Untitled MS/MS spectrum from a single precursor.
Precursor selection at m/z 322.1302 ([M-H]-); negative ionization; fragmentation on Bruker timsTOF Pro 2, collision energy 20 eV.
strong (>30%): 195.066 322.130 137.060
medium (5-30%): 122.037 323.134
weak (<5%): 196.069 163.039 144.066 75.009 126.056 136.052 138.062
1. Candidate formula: C16H21NO6
2. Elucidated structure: COc1cc(C)ccc1OCC(=O)N1CCOC(CC(=O)O)C1
